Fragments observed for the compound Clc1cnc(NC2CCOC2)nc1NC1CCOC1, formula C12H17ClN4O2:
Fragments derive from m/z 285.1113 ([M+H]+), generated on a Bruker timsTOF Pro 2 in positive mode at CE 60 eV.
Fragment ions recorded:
x 100.9907, intensity 17;
x 103.0064, intensity 30;
x 115.0062, intensity 8, ann C4H4ClN2+;
x 128.0017, intensity 55, ann C4H3ClN3+;
x 130.0170, intensity 12, ann C4H5ClN3+;
x 144.0199, intensity 7;
x 144.0330, intensity 5, ann C5H7ClN3+;
x 145.0281, intensity 100;
x 147.0677, intensity 4;
x 154.0170, intensity 5, ann C6H5ClN3+;
x 157.0276, intensity 10, ann C5H6ClN4+;
x 158.0359, intensity 14;
x 168.0326, intensity 6, ann C7H7ClN3+;
x 169.0284, intensity 69;
x 182.0358, intensity 20;
x 183.0433, intensity 13, ann C7H8ClN4+;
x 187.0382, intensity 20, ann C6H8ClN4O+;
x 197.0597, intensity 14, ann C8H10ClN4+;
x 199.0514, intensity 9;
x 215.0704, intensity 14, ann C8H12ClN4O+
